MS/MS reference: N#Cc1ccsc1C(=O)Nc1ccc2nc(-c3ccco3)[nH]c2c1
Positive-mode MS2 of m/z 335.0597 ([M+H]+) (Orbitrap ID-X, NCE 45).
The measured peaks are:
106.0646 47
135.9846 100
155.0597 10
156.0440 13
170.0708 15
171.0787 27
173.0702 44
183.0548 18
198.0654 70
199.0733 89
201.0654 45
211.0624 10
226.0605 42
307.0648 34
317.0496 21
335.0588 65
